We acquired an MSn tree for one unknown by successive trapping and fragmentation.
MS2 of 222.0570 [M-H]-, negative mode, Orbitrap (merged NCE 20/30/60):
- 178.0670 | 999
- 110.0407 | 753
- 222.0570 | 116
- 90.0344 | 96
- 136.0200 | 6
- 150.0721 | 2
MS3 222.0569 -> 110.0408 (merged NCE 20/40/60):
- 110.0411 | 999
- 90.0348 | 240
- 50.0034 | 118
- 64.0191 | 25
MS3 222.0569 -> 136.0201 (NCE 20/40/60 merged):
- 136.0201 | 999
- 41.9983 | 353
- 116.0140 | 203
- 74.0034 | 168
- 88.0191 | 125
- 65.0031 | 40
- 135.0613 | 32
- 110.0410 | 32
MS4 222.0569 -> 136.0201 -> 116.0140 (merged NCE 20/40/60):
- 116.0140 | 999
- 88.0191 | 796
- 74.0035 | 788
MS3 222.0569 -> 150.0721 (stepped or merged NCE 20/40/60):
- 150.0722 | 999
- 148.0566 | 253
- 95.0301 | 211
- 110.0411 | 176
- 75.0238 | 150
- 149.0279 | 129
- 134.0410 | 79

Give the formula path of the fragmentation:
C11H9FNO3- -(C5H4O3)-> C6H5FN-
C11H9FNO3- -(C4H6O2)-> C7H3FNO- -(FH)-> C7H2NO-
C11H9FNO3- -(C2O3)-> C9H9FN-
1. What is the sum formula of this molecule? C11H10FNO3
2. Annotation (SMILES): O=C(O)C1(C(=O)Nc2cccc(F)c2)CC1
